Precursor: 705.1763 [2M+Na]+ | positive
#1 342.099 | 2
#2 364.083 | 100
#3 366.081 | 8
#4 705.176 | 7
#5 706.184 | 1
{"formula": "C15H19NO6S", "fragments": "364.083 C15H19NNaO6S+", "instrument": "Bruker timsTOF Pro 2", "collision_energy": "20 eV", "ccs": "250.9"}
